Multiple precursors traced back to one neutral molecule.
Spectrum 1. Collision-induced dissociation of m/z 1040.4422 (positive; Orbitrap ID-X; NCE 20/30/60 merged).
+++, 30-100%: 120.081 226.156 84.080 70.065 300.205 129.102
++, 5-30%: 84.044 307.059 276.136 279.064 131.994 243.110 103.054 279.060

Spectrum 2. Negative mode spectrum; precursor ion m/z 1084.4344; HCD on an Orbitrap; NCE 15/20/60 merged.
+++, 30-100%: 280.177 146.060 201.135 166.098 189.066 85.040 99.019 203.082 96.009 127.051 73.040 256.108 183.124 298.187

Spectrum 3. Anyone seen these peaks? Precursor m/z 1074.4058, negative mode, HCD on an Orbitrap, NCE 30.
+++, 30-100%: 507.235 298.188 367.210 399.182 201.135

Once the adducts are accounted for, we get 1039.4349 from 1040.4422 as [M+H]+; 1039.4362 from 1084.4344 as [M+HCOO]-; 1039.4364 from 1074.4058 as [M+Cl]-.
Which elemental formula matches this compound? C46H65N13O11S2
Formula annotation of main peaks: from the [M+HCOO]- precursor, 201.135 C8H17N4O2-, 183.124 C8H15N4O-, 99.019 C3H3N2O2-, 85.040 C3H5N2O-, 73.040 C2H5N2O-
Putative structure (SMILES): NCCCCC(NC(=O)C1CCCN1C(=O)C1CSSCC(N)C(=O)NC(Cc2ccccc2)C(=O)NC(Cc2ccccc2)C(=O)NC(CCC(N)=O)C(=O)NC(CC(N)=O)C(=O)N1)C(=O)NCC(N)=O
Compound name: Felypressin
